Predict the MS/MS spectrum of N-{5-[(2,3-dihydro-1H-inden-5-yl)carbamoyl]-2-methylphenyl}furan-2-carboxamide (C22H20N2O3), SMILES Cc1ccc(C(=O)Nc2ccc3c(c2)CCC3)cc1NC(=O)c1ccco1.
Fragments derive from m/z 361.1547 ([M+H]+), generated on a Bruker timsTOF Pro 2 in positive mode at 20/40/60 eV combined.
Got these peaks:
77.0395, 28
81.0345, 22
95.0137, 170
107.0499, 24
132.0816, 44
144.0818, 62
172.0766, 101
200.0717, 217
202.0871, 86
228.0665, 1000
343.1452, 28
361.1554, 796
